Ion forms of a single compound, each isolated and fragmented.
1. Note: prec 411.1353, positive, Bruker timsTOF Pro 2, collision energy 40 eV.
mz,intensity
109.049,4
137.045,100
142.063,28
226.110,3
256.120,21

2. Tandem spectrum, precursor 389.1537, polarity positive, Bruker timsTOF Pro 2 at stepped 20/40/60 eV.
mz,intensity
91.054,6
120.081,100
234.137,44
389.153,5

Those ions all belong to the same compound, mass 388.1461 from 411.1353 as [M+Na]+; 388.1464 from 389.1537 as [M+H]+.
- Write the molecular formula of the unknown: C20H24N2O4S
- Major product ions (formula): from the [M+Na]+ precursor, 142.063 C8H9NNa+, 137.045 C5H8NNaO2+
- Compound: 4-methyl-N-(2-methylphenyl)-N-[2-(morpholin-4-yl)-2-oxoethyl]benzene-1-sulfonamide
- What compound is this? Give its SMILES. Cc1ccc(S(=O)(=O)N(CC(=O)N2CCOCC2)c2ccccc2C)cc1
